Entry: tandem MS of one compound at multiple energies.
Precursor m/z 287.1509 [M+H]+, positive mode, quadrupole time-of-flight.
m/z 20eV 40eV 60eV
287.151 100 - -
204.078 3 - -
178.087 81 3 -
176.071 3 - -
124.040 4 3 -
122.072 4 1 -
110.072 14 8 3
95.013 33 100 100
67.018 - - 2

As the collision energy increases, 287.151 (C15H19N4O2+) gives way to 95.013 (C5H3O2+) as the dominant ion.
Fragment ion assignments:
178.087 C10H12NO2+, 110.072 C5H8N3+, 95.013 C5H3O2+
Which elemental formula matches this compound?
C15H18N4O2
Output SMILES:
CN(c1cccnn1)C1CCN(C(=O)c2ccoc2)CC1
Compound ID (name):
N-[1-(furan-3-carbonyl)piperidin-4-yl]-N-methylpyridazin-3-amine
